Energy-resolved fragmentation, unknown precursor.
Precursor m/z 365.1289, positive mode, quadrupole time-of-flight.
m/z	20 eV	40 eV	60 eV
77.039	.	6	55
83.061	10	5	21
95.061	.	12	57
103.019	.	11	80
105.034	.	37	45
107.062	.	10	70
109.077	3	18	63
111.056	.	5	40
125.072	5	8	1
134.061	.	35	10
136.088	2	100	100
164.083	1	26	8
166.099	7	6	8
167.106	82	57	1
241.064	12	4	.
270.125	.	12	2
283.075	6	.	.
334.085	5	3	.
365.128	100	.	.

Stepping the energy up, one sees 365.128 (C16H21N4O4S+) lose its lead to 136.088 (C7H10N3+).
- Ionized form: [M+H]+
- Empirical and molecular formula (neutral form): C16H20N4O4S
- Compound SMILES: CNC(=O)c1ccc(S(=O)(=O)N2CCOC(c3cnn(C)c3)C2)cc1
